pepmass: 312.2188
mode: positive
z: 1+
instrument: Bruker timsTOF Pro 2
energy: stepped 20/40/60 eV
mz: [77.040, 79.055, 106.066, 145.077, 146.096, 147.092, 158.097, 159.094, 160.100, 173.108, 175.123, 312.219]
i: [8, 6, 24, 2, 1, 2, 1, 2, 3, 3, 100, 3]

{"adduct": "[M+H]+", "precursor_ion": "C18H26N5+", "fragments": "175.123 C11H15N2+, 160.100 C10H12N2+, 106.066 C7H8N+, 77.040 C6H5+", "formula": "C18H25N5", "rdbe": "9", "groups": "aniline nitrogen, pyridine, pyrrolidine, pyrimidine", "smiles": "Cc1ccc(CNc2ccnc(C(C)C)n2)c(N2CCCC2)n1"}
